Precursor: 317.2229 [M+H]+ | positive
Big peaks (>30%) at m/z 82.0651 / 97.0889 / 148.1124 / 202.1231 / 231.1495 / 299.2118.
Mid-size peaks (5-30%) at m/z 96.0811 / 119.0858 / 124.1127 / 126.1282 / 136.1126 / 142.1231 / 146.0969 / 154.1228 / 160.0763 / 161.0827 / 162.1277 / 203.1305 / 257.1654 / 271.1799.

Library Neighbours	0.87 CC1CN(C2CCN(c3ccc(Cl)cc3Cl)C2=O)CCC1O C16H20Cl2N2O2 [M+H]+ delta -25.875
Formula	C19H28N2O2
Smiles	Cc1cc(C)c(N2CCC(N3CCC(O)C(C)C3)C2=O)c(C)c1
Name	3-(4-hydroxy-3-methylpiperidin-1-yl)-1-(2,4,6-trimethylphenyl)pyrrolidin-2-one
Instrument	Bruker timsTOF Pro 2
Collision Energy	40 eV
Ccs	181.2
